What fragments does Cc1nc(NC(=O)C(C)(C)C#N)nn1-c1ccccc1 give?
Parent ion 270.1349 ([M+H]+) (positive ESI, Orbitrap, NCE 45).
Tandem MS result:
68.049 | 25 <C4H6N+>; 70.065 | 22 <C4H8N+>; 92.049 | 28;
117.045 | 24; 133.076 | 28; 174.090 | 32;
175.098 | 22 <C9H11N4+>; 185.082 | 228 <C10H9N4+>; 200.093 | 54;
201.077 | 999 <C10H9N4O+>; 203.093 | 349 <C10H11N4O+>; 215.129 | 27 <C12H15N4+>;
225.114 | 92 <C13H13N4+>; 252.124 | 24 <C14H14N5+>; 270.135 | 24 <C14H16N5O+>
